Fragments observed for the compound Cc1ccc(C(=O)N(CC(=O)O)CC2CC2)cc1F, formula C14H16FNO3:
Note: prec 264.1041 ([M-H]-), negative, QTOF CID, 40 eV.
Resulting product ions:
89.040 361 C7H5-
109.047 999 C7H6F-
123.061 22
151.057 26 C9H8FO-
163.043 61
174.069 28
174.074 49 C11H9FN-
Collision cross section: 165.6
